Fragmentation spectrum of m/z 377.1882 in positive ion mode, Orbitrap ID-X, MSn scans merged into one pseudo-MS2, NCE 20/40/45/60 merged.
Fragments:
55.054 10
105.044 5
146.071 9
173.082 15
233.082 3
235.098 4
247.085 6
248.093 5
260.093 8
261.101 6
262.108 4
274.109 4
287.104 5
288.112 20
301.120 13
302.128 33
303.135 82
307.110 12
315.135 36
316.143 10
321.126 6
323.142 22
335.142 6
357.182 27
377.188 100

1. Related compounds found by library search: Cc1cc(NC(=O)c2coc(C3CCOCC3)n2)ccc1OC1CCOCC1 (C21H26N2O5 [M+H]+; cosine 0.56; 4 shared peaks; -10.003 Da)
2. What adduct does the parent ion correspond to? [M+H]+
3. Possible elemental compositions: C17H26F2N2O5 (-0.1 ppm), C21H21FN6 (-0.7 ppm), C20H31ClF2S (+1.6 ppm), C28H24O (-4.8 ppm); 42 CHNOPSFCl formulas within 5 ppm
4. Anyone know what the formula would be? C21H21FN6
5. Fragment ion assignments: 315.135 C18H15N6+; 303.135 C17H15N6+; 302.128 C17H14N6+
6. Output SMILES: Cc1c(F)c(Nc2ccc(-c3cn(C)cn3)cn2)cc2c1ncn2CC1CC1
